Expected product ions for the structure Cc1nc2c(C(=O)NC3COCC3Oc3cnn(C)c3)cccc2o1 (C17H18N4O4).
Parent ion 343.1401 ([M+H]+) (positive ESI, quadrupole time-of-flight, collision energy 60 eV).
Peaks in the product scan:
MZ: 77.0392; height: 0.04
MZ: 78.0344; height: 0.04
MZ: 91.0184; height: 0.31
MZ: 104.0500; height: 0.11
MZ: 106.0294; height: 0.27
MZ: 117.0211; height: 0.02
MZ: 132.0448; height: 1.00
MZ: 159.0557; height: 0.09
MZ: 160.0398; height: 0.52
CCS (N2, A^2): 172.6
